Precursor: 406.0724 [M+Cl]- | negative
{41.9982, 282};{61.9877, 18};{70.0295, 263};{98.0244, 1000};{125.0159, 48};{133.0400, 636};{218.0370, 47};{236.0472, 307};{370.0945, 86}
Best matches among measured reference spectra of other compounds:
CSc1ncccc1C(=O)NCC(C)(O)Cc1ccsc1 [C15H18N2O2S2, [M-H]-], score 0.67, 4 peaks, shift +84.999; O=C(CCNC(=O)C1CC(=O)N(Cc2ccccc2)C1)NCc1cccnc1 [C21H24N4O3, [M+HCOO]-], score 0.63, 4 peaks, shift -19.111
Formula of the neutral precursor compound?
C19H18ClN3O3
Substructure-indicative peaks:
41.9982 = cyanate
Number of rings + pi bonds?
12
Substructures:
amide; benzene ring; aryl chloride
Inferred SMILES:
N(CCc1ccc(Cl)cc1)C(=O)CCC(=O)Nc1noc2ccccc12
Molecule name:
N-(1,2-BENZOXAZOL-3-YL)-N'-[2-(4-CHLOROPHENYL)ETHYL]BUTANEDIAMIDE
MS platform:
Orbitrap ID-X, MSn scans merged into one pseudo-MS2
Which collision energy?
NCE 15/20/40/60 merged
